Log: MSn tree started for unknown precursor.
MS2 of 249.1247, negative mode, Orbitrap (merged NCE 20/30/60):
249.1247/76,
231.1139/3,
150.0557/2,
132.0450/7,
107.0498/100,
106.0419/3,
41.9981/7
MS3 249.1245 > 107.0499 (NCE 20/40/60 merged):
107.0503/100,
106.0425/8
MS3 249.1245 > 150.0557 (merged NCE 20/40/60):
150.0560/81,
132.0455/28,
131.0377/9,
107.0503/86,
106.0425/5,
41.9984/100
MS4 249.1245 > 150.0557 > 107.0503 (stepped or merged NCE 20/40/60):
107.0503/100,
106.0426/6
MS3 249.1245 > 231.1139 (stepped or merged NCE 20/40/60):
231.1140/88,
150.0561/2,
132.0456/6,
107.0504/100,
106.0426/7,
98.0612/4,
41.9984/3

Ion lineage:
C13H17N2O3- -(C6H10N2O2)-> C7H7O-
C13H17N2O3- -(C5H9NO)-> C8H8NO2- -(CHNO)-> C7H7O-
C13H17N2O3- -(H2O)-> C13H15N2O2-
ADDUCT: [M-H]-
FORMULA: C13H18N2O3
SMILES: Cc1cc(C(=O)NCCCCC(N)=O)ccc1O
